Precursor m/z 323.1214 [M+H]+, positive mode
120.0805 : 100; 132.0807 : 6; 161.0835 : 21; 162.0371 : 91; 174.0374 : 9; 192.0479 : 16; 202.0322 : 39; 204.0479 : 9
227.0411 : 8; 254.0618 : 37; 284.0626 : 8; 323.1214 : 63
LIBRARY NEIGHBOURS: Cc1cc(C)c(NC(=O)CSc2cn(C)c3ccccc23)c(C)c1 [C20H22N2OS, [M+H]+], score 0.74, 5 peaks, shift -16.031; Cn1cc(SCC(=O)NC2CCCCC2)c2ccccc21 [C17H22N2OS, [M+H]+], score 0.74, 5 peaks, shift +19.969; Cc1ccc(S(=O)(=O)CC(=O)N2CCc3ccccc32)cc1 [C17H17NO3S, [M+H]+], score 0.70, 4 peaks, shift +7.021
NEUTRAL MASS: 322.1140
FORMULA: C19H18N2OS
RDBE: 12
SMILES: Cn1cc(SCC(=O)N2CCc3ccccc32)c2ccccc21
INSTRUMENT: Orbitrap ID-X
COLLISION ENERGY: 20% (normalized)
